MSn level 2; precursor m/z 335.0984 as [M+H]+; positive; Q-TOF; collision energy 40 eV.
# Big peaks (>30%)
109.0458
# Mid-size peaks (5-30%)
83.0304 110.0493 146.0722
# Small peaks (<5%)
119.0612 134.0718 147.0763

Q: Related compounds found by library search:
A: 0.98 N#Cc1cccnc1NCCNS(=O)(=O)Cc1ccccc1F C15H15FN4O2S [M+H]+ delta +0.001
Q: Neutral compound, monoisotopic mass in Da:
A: 334.0900
Q: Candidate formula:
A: C15H15FN4O2S
Q: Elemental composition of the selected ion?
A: C15H16FN4O2S+
Q: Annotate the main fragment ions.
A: 109.0458 C7H6F+
Q: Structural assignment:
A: N#Cc1cccnc1NCCNS(=O)(=O)Cc1cccc(F)c1
